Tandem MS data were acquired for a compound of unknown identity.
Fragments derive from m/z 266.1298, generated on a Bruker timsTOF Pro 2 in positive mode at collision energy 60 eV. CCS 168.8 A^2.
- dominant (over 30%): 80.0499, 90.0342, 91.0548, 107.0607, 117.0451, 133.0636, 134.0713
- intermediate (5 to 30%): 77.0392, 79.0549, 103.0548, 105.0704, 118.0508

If [M+H]+ is correct, the neutral compound is 266.1298 - 1.0073 = 265.1225 Da.
formula_candidates=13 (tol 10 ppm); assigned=C16H15N3O; error=+3.8 ppm; rdbe=11
Proposed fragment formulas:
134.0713 C7H8N3+, loss of C9H8O
133.0636 C9H9O+, loss of C7H7N3
117.0451 C7H5N2+, loss of C9H11NO
91.0548 C7H7+, loss of C9H9N3O; benzyl/tropylium
77.0392 C6H5+, loss of C10H11N3O; phenyl
Give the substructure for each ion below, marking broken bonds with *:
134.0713 *Nc1cccc2cn[nH]c12
133.0636 *C(=O)CCc1ccccc1
117.0451 *c1cccc2cn[nH]c12
91.0548 *Cc1ccccc1
What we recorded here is N-(1H-indazol-7-yl)-3-phenylpropanamide, with formula C16H15N3O and SMILES O=C(CCc1ccccc1)Nc1cccc2cn[nH]c12.
